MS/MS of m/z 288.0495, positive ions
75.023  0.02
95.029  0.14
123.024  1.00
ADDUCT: [M+H-NH3]+
NEUTRAL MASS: 304.0682
FORMULA: C15H13FN2O2S
SMILES: NC(=O)c1c(NC(=O)c2ccccc2F)sc2c1CCC2
NAME: 2-(2-fluorobenzamido)-4H,5H,6H-cyclopenta[b]thiophene-3-carboxamide
INSTRUMENT: Bruker timsTOF Pro 2
COLLISION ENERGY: 40 eV
CCS: 158.2
